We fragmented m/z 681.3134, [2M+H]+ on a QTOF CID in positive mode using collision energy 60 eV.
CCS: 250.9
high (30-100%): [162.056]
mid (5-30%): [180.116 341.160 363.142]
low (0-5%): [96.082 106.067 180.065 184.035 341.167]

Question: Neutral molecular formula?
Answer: C18H20N4O3
Question: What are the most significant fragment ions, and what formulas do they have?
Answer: 341.160 C18H21N4O3+; 162.056 C9H8NO2+; 96.082 C6H10N+
Question: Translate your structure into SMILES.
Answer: Cc1nnc(C23CCC2CCN3C(=O)c2ccc(C3CC3)nc2O)o1
